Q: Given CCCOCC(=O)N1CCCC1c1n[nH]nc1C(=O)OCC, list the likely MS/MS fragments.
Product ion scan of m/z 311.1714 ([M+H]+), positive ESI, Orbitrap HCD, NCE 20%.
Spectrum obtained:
84.0807;23 = C5H10N+
142.1226;14 = C8H16NO+
149.0709;17
165.0773;25 = C7H9N4O+
167.0817;36 = C8H11N2O2+
170.1178;33 = C9H16NO2+
195.1130;27
207.1241;17 = C10H15N4O+
223.0829;25 = C9H11N4O3+
223.1193;56 = C10H15N4O2+
237.1346;54 = C11H17N4O2+
251.1141;12 = C11H15N4O3+
265.1298;31 = C12H17N4O3+
269.1249;10 = C11H17N4O4+
283.1661;32
311.1721;100 = C14H23N4O4+
